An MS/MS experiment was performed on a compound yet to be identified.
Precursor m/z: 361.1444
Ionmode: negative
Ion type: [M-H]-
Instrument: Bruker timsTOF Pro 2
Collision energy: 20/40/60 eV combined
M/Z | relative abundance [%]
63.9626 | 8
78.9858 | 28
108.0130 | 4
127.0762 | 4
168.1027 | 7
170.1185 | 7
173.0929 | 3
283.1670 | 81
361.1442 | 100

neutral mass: 362.1512
precursor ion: C15H25N2O6S-
fragments: 283.1670 C14H23N2O4-, 78.9858 CH3O2S-, 63.9626 O2S-
formula: C15H26N2O6S
rdbe: 4
groups: carboxylic acid, amide, sulfonamide, morpholine
smiles: CS(=O)(=O)N(CC(=O)O)CC1CN(C(=O)C2CCCCC2)CCO1
